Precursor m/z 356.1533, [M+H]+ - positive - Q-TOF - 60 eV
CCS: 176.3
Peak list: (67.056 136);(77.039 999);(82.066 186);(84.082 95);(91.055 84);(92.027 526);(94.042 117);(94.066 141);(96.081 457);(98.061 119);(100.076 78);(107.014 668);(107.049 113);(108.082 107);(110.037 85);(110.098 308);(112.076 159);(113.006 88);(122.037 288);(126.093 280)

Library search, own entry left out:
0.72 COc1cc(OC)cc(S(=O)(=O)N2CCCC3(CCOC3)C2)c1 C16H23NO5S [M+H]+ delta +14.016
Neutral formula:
C17H25NO5S
How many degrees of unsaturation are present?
6
SMILES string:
COc1cccc(OC)c1S(=O)(=O)N1CC(C)(C)OC2CCCC21
